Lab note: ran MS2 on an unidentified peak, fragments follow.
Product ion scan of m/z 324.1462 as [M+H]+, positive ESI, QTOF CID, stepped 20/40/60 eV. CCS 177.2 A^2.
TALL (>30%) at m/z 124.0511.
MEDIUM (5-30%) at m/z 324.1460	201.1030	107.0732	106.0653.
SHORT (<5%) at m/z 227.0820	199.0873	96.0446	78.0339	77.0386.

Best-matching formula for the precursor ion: C17H18N5O2+. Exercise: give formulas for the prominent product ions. 201.1030 C12H13N2O+, 124.0511 C5H6N3O+, 107.0732 C7H9N+. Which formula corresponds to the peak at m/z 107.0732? C7H9N+. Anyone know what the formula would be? C17H17N5O2. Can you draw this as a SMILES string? CN(C(=O)c1cnn(C)c1N)c1ccc(Oc2ccccn2)cc1.
